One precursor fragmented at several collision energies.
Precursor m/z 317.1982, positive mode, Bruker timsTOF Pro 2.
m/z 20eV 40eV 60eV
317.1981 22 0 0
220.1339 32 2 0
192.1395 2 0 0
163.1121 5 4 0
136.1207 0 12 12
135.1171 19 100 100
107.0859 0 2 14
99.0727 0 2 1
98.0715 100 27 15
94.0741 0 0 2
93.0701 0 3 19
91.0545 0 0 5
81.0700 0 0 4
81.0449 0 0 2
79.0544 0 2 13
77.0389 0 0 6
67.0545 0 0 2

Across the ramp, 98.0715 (C4H8N3+) is the base peak at the low end and 135.1171 (C10H15+) at the high end.
Which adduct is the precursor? [M+H]+
Give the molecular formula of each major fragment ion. 220.1339 C13H18NO2+; 135.1171 C10H15+; 107.0859 C8H11+; 98.0715 C4H8N3+; 93.0701 C7H9+; 79.0544 C6H7+
What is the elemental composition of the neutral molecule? C17H24N4O2
Structure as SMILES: Cn1ccc(NC(=O)CNC(=O)C23CC4CC(CC(C4)C2)C3)n1
